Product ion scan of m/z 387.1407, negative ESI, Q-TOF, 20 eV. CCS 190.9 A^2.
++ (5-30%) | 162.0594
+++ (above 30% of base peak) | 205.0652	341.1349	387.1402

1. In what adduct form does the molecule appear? [M+HCOO]-
2. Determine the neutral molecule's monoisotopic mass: 342.1413
3. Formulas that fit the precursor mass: C9H23FN8OS2 (+1.4 ppm), C16H23FN2O3S (+3.4 ppm), C11H24ClFN6OS (+5.9 ppm), C19H22N2O2S (+6.7 ppm), C21H23FOS (-8.4 ppm); 63 CHNOPSFCl formulas within 10 ppm
4. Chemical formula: C16H23FN2O3S
5. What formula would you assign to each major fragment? 341.1349 C16H22FN2O3S-; 205.0652 C7H13N2O3S-; 162.0594 C6H12NO2S-
6. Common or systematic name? 1-[(1,1-dioxo-1lambda6-thian-4-yl)methyl]-3-[1-(4-fluorophenyl)propan-2-yl]urea
7. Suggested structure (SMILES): CC(Cc1ccc(F)cc1)NC(=O)NCC1CCS(=O)(=O)CC1
